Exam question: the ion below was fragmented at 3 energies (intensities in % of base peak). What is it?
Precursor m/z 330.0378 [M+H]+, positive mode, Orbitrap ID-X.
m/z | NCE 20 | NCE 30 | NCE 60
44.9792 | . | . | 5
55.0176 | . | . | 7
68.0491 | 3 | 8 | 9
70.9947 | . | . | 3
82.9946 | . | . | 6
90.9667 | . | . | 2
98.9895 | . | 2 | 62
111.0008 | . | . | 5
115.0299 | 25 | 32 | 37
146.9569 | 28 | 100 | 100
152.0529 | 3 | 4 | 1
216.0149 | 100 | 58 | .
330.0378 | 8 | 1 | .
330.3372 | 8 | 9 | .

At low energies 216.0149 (C8H10NO2S2+) dominates the spectrum; 146.9569 (C4H3O2S2+) does so at high energies.
Q: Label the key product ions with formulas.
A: 216.0149 C8H10NO2S2+; 146.9569 C4H3O2S2+; 115.0299 C4H4FN2O+
Q: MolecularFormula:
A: C12H12FN3O3S2
Q: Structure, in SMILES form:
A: O=S(=O)(c1cccs1)N1CCC(Oc2ncc(F)cn2)C1
